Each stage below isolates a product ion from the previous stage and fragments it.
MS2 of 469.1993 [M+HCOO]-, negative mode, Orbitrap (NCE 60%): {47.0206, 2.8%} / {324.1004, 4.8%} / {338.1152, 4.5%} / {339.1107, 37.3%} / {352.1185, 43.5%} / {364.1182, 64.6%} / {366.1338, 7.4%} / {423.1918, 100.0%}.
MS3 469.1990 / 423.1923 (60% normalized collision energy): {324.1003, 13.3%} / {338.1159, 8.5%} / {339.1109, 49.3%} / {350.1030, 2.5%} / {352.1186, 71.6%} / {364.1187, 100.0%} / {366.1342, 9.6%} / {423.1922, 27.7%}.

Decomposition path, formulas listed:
C26H25N6O3-, minus CH2O2 gives C25H23N6O-
Give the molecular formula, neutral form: C25H24N6O
Structure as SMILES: c1cc(N2CCN(C)CC2)cc2[nH]c(-c3ccc4nc(-c5cccc(O)c5)[nH]c4c3)nc12
Molecule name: meta-Hoechst
